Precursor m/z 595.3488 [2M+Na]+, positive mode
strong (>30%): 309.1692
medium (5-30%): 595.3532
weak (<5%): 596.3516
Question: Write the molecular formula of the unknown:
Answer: C16H22N4O
Question: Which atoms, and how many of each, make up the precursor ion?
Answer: C32H44N8NaO2+
Question: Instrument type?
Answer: Bruker timsTOF Pro 2
Question: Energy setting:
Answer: 20 eV
Question: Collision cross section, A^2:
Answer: 271.8
